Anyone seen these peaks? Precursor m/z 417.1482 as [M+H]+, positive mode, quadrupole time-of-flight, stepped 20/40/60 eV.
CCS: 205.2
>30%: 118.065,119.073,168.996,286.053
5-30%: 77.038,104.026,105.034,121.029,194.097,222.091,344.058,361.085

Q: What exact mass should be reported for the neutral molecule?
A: 416.1406
Q: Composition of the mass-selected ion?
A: C21H25N2O5S+
Q: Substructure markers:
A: 105.034 = benzoyl; 77.038 = phenyl
Q: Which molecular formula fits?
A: C21H24N2O5S
Q: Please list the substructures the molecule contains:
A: ester; amide; aniline nitrogen; sulfonamide; benzene ring
Q: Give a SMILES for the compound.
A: CC(C)(C)NC(=O)COC(=O)c1cccc(S(=O)(=O)N2CCc3ccccc32)c1
